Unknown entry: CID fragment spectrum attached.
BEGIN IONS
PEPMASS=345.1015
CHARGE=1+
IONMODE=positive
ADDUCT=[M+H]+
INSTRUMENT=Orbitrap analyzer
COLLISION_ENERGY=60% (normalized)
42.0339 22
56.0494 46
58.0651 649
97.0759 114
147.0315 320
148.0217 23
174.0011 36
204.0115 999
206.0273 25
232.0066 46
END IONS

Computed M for [M+H]+: 345.1015 - 1.0073 = 344.0942
formula_candidates=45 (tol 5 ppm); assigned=C16H16N4O3S; error=-0.3 ppm; rdbe=11
MS2 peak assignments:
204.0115 C10H6NO2S+, loss of C6H11N3O
174.0011 C9H4NOS+, loss of C7H13N3O2
58.0651 C3H8N+, loss of C13H9N3O3S
56.0494 C3H6N+, loss of C13H11N3O3S
Fragment-to-structure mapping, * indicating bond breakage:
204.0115 *c1cnc(-c2ccc3c(c2)OCO3)s1
58.0651 *C(C)NC
56.0494 *C(C)NC
This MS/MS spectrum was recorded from CNC(C)Cc1noc(-c2cnc(-c3ccc4c(c3)OCO4)s2)n1, which has the formula C16H16N4O3S.
